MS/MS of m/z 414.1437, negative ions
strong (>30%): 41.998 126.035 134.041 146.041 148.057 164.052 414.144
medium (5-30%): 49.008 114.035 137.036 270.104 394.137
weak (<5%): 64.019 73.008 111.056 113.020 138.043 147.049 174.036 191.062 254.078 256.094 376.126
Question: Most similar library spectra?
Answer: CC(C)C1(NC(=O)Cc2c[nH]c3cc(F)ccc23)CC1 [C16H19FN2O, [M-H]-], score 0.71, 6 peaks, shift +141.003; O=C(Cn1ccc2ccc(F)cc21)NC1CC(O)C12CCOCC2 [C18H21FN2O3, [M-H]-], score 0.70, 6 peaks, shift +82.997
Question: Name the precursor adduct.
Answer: [M-H]-
Question: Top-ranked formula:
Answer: C22H20F3N3O2
Question: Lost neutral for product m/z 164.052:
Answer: C13H12F2N2O
Question: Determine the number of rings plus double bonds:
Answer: 13
Question: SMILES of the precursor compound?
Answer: O=C(Cc1c[nH]c2ccc(F)cc12)NC1CCCN(Cc2ccc(F)cc2F)C1=O
Question: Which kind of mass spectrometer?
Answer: Orbitrap ID-X, MSn scans merged into one pseudo-MS2
Question: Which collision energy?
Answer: stepped or merged NCE 20/40/45/60
